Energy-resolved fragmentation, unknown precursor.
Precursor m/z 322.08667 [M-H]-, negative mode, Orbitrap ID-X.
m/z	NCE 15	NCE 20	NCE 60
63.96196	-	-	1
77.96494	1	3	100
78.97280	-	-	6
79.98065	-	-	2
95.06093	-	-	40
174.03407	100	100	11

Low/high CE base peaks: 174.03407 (C5H8N3O2S-) / 77.96494 (NO2S-).
fragments	174.03407 C5H8N3O2S-, 95.06093 C5H7N2-, 77.96494 NO2S-
formula	C14H17N3O4S
smiles	Cc1c(S(=O)(=O)NCC(C(=O)O)c2ccccc2)cnn1C
